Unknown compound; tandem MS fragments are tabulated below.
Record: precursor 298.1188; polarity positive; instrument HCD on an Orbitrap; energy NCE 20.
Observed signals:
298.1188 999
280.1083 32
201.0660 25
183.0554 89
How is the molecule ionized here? [M+H]+
What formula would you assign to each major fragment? 280.1083 C16H14N3O2+; 183.0554 C11H7N2O+
What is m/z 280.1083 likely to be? C16H14N3O2+
Q: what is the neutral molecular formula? C16H15N3O3
Any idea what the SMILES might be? c1(-c2ccccn2)ccc(C(=O)NCC2(C(=O)O)CC2)cn1
